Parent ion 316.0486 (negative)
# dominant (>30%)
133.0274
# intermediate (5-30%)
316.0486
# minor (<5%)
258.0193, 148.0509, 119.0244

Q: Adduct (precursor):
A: [M-H]-
Q: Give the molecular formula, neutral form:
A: C15H12ClN3O3
Q: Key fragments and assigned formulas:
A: 133.0274 C6H3N3O-
Q: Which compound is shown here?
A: 5-{5-[(3-CHLORO-4-METHOXYPHENYL)METHYL]-1,2,4-OXADIAZOL-3-YL}-1,2-DIHYDROPYRIDIN-2-ONE
Q: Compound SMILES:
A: COc1ccc(Cc2nc(-c3ccc(=O)[nH]c3)no2)cc1Cl
Q: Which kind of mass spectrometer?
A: Orbitrap ID-X
Q: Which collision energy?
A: NCE 30%
